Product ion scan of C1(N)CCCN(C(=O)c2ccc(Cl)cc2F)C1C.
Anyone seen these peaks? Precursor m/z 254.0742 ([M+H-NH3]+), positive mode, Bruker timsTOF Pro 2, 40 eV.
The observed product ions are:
STRONG [> 30 %]: [156.985 [C7H3ClFO+]]
MEDIUM [5–30 %]: [108.986	111.025	128.991 [C6H3ClF+]]
Ion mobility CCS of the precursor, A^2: 150.4
